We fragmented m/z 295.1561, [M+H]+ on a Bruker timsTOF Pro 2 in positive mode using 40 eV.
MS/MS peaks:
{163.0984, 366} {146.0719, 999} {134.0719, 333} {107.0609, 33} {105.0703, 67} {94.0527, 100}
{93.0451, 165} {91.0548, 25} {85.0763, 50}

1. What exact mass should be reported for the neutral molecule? 294.1481
2. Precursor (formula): C17H19N4O+
3. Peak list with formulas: 163.0984 C8H11N4+, 146.0719 C8H8N3+, 134.0719 C7H8N3+, 105.0703 C8H9+
4. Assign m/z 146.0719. C8H8N3+
5. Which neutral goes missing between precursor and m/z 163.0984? C9H8O
6. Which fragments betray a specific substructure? 91.0548 = benzyl/tropylium
7. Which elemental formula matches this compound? C17H18N4O
8. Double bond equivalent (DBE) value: 11
9. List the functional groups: amide, benzene ring, pyridine
10. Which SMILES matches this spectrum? O=C(CCc1ccccc1)NCCc1nnc2ccccn12
